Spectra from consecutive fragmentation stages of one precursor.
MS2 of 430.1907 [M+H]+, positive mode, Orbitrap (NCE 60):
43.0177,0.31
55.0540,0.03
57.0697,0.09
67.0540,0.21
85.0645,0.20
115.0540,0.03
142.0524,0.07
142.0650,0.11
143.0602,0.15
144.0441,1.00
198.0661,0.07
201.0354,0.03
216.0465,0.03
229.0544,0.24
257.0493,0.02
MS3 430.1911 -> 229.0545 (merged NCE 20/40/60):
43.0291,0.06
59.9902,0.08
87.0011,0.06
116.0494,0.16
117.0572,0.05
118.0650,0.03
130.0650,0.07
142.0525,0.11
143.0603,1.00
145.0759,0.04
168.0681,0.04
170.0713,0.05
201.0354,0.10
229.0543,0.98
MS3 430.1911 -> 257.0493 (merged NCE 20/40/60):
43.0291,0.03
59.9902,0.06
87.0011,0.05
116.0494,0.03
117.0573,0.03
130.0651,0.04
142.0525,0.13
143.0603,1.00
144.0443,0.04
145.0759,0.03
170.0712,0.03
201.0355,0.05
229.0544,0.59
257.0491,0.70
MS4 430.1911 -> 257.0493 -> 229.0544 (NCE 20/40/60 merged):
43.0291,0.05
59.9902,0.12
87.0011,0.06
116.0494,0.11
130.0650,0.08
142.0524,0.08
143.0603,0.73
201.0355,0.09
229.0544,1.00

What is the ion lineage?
C21H28N5O3S+ -(C10H19NO3)-> C11H9N4S+
C21H28N5O3S+ -(C9H19NO2)-> C12H9N4OS+ -(CO)-> C11H9N4S+
Question: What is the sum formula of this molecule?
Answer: C21H27N5O3S
Question: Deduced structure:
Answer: COCCCNC(=O)CSc1nnc(-c2c[nH]c3ccccc23)n1CC1CCCO1
